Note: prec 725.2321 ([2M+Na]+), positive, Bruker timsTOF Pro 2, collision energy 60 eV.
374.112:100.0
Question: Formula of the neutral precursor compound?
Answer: C19H17N3O4
